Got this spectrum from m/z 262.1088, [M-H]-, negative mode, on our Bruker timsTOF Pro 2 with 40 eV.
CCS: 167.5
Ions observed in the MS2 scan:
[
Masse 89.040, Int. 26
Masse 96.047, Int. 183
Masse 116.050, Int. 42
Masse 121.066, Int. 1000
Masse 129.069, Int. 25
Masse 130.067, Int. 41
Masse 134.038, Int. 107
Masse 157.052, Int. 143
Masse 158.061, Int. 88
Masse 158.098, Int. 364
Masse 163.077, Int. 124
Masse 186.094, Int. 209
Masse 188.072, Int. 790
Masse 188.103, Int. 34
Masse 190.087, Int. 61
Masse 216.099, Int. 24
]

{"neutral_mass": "263.1158", "formula": "C14H17NO4", "name": "(2R)-1-[4-(methoxymethyl)benzoyl]pyrrolidine-2-carboxylic acid", "smiles": "c1cc(C(=O)N2CCCC2C(=O)O)ccc1COC"}
